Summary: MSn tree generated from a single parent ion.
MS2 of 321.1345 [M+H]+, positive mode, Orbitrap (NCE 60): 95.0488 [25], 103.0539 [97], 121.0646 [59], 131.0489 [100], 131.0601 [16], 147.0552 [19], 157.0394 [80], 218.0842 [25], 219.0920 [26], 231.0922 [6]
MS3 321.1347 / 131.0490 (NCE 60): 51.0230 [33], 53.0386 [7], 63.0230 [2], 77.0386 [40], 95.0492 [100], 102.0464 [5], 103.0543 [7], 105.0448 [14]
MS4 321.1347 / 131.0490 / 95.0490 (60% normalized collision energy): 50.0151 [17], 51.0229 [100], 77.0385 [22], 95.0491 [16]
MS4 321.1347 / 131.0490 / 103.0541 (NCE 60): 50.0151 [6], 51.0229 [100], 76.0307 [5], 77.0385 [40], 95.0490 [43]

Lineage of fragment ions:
C18H17N4O2+, minus C9H10N4O gives C9H7O+, minus C3 gives C6H7O+
C18H17N4O2+, minus C9H10N4O gives C9H7O+, minus CO gives C8H7+
Which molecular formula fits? C18H16N4O2
What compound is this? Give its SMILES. NC(=O)c1cccc(CCNC(=O)c2ccc3nccnc3c2)c1
Title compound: N-[2-(3-carbamoylphenyl)ethyl]quinoxaline-6-carboxamide
